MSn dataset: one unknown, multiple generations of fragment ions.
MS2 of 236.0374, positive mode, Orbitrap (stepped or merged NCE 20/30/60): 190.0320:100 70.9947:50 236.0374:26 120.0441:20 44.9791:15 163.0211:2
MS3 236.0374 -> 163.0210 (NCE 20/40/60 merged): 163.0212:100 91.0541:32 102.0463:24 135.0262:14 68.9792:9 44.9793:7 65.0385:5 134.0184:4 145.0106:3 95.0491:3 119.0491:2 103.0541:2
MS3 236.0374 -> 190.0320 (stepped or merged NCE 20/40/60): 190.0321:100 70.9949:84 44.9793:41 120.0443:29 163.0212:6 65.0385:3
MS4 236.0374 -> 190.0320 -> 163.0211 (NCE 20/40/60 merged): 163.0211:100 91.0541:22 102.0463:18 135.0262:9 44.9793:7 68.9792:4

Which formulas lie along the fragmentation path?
C11H10NO3S+ -(CH2O2)-> C10H8NOS+ -(CHN)-> C9H7OS+
adduct	[M+H]+
formula	C11H9NO3S
smiles	O=C(O)Cc1csc(-c2ccc(O)cc2)n1
